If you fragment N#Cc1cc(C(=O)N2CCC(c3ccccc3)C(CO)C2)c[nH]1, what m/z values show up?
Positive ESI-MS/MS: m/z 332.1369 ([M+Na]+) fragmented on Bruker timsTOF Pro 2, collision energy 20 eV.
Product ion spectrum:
x: [165.1032, 153.0541, 332.1355, 182.1283, 194.1287, 139.1237, 155.0602, 121.0273, 91.0540]
rel: [1000, 923, 372, 241, 74, 51, 29, 23, 21]
ann: ["C9H13N2O+", "C9H8NNa+", "C18H19N3NaO2+", null, "C10H16N3O+", null, null, "C7H5O2+", "C7H7+"]
CCS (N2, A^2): 191.9
